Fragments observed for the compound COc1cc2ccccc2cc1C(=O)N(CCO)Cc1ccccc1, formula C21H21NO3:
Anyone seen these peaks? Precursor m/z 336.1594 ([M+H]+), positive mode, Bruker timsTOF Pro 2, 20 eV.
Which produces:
185.060: 100 (C12H9O2+), 134.097: 12 (C9H12N+), 336.160: 6 (C21H22NO3+), 180.103: 5 (C10H14NO2+), 91.054: 5 (C7H7+), 131.086: 4 (C10H11+), 120.080: 3 (C8H10N+), 171.080: 2
CCS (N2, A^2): 179.8
